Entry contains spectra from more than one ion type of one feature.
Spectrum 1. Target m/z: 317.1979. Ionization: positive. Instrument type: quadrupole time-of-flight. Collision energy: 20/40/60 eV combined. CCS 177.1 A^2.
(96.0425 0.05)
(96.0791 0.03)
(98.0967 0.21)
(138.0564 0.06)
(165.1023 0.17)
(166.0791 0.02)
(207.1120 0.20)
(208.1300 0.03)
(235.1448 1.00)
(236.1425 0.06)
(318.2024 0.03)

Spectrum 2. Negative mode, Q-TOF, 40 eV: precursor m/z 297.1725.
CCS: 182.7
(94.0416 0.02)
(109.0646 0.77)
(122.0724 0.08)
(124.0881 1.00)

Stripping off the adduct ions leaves 316.1906 from 317.1979 as [M+H]+; 316.1903 from 297.1725 as [M-H-H2O]-.
- Which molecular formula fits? C17H24N4O2
- Main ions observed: from the [M-H-H2O]- precursor, 124.0881 C6H10N3-, 122.0724 C6H8N3-, 109.0646 C7H9O-
- Proposed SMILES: CCc1noc(C)c1C(=O)N1CCCCC1Cn1cc(C)cn1
